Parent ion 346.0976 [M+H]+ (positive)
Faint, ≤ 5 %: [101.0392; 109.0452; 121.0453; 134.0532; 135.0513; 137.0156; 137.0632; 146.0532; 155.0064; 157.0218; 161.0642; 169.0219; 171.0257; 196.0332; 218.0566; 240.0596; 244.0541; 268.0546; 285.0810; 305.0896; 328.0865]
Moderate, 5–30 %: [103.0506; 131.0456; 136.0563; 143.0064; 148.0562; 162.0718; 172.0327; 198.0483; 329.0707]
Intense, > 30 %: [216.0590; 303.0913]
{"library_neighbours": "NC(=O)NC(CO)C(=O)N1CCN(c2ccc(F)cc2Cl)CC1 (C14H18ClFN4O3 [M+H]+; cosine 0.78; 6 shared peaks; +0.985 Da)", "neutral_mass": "345.0892", "formula": "C14H17ClFN3O4", "rdbe": "7", "smiles": "NC(=O)NC(CO)C(=O)N1CCOC(c2ccc(F)cc2Cl)C1", "instrument": "Bruker timsTOF Pro 2", "collision_energy": "20/40/60 eV combined", "ccs": "177.3"}
